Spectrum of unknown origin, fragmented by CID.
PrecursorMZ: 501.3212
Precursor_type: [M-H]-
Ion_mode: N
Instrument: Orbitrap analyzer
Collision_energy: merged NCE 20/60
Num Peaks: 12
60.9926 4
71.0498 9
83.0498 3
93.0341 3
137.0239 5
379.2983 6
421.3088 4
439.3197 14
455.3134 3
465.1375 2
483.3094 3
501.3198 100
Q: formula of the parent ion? C30H45O6-. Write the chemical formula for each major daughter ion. 439.3197 C29H43O3-; 421.3088 C29H41O2-; 379.2983 C27H39O-; 93.0341 C6H5O-; 71.0498 C4H7O-. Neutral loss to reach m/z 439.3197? CH2O3. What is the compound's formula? C30H46O6. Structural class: Lipids and lipid-like molecules > Prenol lipids > Triterpenoids. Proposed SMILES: CC1CCC2(C(=O)O)CCC3(C)C(=CCC4C5(C)CCC(O)C(C)(C(=O)O)C5CCC43C)C2C1(C)O. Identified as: Ilexgenin A. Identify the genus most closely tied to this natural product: Ilex.
